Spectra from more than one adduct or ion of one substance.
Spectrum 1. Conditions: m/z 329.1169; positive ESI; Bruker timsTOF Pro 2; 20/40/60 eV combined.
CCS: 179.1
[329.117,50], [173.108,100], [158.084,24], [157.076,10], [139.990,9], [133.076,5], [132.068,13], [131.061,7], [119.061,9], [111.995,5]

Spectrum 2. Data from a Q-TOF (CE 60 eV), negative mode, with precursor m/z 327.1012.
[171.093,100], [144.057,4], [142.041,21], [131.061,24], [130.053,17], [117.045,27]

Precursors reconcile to 328.1096 from 329.1169 as [M+H]+; 328.1085 from 327.1012 as [M-H]-.
Formula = C17H17ClN4O
Fragments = from the [M+H]+ precursor, 173.108 C11H13N2+, 158.084 C10H10N2+, 157.076 C10H9N2+, 139.990 C6H3ClNO+, 132.068 C8H8N2+
Smiles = CC(C)C(NC(=O)c1ccncc1Cl)c1nc2ccccc2[nH]1
